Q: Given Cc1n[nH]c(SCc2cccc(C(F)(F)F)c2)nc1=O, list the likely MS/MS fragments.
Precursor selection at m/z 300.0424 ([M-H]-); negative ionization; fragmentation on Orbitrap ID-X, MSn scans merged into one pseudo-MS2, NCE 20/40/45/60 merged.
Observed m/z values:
41.9984 (10), 57.9751 (15), 110.0037 (5), 110.0360 (31), 137.0145 (6), 144.0255 (11), 165.0094 (13), 170.0411 (6), 184.0378 (100), 185.0155 (29), 205.0217 (11), 210.0535 (10), 215.0021 (22), 225.0280 (45), 266.0544 (59), 300.0424 (27)
